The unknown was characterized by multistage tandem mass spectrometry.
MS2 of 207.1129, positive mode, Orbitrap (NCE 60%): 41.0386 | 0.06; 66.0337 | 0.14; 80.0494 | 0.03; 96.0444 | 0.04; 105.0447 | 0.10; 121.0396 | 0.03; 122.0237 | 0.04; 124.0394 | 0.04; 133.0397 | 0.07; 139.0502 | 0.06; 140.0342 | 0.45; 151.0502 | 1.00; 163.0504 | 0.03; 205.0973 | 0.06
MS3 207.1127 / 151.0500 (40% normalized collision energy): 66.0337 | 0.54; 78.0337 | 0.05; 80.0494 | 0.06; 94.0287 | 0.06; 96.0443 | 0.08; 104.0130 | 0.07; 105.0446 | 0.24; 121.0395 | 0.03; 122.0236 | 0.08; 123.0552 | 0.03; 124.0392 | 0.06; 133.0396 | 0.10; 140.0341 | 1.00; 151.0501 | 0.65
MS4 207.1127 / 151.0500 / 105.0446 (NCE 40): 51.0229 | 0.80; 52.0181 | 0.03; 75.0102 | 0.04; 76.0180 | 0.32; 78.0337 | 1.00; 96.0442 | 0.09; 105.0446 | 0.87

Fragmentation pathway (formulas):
C11H15N2O2+, minus C4H8 gives C7H7N2O2+, minus CH2O2 gives C6H5N2+
{"adduct": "[M+H]+", "formula": "C11H14N2O2", "smiles": "CC1CCN(c2cc(C(=O)O)ccn2)C1"}
